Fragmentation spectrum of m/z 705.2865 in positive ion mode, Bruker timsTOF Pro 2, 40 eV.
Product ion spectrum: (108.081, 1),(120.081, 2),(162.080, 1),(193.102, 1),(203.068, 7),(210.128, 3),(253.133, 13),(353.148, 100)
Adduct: [2M+H]+
Formula: C18H19F3N2O2
Fragments: 353.148 C18H20F3N2O2+, 253.133 C16H17N2O+, 203.068 C10H10F3O+
Groups: urea; benzene ring; trifluoromethyl
Smiles: O=C(NCc1ccccc1)NCc1ccc(COCC(F)(F)F)cc1
Name: 1-benzyl-3-({4-[(2,2,2-trifluoroethoxy)methyl]phenyl}methyl)urea
